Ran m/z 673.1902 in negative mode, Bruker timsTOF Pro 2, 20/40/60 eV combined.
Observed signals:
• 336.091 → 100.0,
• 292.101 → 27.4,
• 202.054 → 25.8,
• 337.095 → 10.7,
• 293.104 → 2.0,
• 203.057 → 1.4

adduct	[2M-H]-
formula	C16H19NO5S
smiles	Cc1ccc(S(=O)(=O)N2CC3C4CCC(O4)C3C2)cc1C(=O)O
